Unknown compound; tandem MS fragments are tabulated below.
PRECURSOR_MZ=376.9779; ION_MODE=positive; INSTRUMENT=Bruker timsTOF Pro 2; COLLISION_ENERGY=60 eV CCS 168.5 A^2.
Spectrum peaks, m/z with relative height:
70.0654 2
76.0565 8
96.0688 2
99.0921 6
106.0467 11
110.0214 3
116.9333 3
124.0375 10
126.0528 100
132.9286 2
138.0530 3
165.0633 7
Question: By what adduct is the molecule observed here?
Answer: [M+H]+
Question: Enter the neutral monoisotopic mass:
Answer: 375.9704
Question: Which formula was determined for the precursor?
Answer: C10H13BrF3N2O3S+
Question: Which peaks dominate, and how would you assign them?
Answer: 165.0633 C6H8F3N2+; 126.0528 C4H7F3N+; 124.0375 C4H5F3N+; 106.0467 C4H6F2N+; 99.0921 C5H11N2+
Question: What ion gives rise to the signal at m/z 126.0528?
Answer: C4H7F3N+
Question: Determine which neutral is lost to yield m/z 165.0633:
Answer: C4H5BrO3S
Question: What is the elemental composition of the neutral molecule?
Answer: C10H12BrF3N2O3S
Question: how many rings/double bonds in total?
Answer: 4
Question: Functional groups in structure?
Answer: tertiary amine, sulfonamide, piperazine, furan, trifluoromethyl, aryl bromide
Question: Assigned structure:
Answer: FC(F)(F)CN1CCN(S(=O)(=O)c2ccc(Br)o2)CC1
Question: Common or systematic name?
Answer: 1-[(5-bromofuran-2-yl)sulfonyl]-4-(2,2,2-trifluoroethyl)piperazine
